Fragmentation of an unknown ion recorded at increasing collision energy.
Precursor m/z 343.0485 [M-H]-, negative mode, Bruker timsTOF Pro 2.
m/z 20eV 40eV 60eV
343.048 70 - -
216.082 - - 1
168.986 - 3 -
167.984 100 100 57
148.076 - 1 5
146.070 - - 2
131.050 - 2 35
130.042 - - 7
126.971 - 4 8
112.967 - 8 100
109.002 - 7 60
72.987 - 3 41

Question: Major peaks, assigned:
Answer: 167.984 C3HF3N3S-; 131.050 C9H7O-
Question: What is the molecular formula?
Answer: C13H11F3N4O2S
Question: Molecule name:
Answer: 3-(4-hydroxy-2,3-dihydro-1H-inden-1-yl)-1-[5-(trifluoromethyl)-1,3,4-thiadiazol-2-yl]urea
Question: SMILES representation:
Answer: O=C(Nc1nnc(C(F)(F)F)s1)NC1CCc2c(O)cccc21
